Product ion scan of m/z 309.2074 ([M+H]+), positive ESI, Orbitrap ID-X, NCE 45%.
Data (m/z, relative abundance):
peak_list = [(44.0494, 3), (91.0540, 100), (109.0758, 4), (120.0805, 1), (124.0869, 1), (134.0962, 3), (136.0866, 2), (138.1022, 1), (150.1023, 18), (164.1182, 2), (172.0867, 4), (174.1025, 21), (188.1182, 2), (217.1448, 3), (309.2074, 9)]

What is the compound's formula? C19H24N4. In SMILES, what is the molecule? Cc1cc(C)nc(N2CC3CN(Cc4ccccc4)CC3C2)n1.
